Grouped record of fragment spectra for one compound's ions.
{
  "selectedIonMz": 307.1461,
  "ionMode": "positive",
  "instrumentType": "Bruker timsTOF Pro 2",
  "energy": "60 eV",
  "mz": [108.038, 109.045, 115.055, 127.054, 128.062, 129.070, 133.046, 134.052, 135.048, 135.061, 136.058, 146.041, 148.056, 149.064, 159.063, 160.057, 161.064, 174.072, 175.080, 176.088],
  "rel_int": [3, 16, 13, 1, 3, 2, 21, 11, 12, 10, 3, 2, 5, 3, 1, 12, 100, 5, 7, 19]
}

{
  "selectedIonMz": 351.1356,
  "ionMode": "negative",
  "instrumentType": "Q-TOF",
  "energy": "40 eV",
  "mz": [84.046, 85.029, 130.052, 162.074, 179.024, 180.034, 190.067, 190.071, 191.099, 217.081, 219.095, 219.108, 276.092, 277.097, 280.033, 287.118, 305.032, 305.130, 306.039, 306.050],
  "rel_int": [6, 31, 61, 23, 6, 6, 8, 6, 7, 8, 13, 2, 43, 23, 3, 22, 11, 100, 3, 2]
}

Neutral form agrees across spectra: 306.1388 from 307.1461 as [M+H]+, 306.1374 from 351.1356 as [M+HCOO]-.
Q: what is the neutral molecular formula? C16H19FN2O3. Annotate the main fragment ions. from the [M+H]+ precursor, 176.088 C11H11FN+; 161.064 C10H8FN+; 133.046 C9H6F+; 115.055 C9H7+; 109.045 C7H6F+. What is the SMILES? Cn1cc(CCNC(=O)C2(O)CCOC2)c2ccc(F)cc21.
